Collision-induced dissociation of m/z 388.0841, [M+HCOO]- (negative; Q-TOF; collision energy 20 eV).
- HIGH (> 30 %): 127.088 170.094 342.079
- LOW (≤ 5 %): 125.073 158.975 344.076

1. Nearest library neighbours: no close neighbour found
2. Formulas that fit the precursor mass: C15H19Cl2N3O2 (+1.4 ppm), C19H18FNS2 (-1.7 ppm), C11H11F6N5O (-2.6 ppm), C13H23ClFNO2S2 (+4.7 ppm); 89 CHNOPSFCl formulas within 10 ppm
3. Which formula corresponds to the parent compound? C15H19Cl2N3O2
4. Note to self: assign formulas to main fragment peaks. 342.079 C15H18Cl2N3O2-, 170.094 C7H12N3O2-, 127.088 C6H11N2O-
5. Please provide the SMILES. CNC(=O)C1CCCN1C(=O)NCCc1cc(Cl)cc(Cl)c1
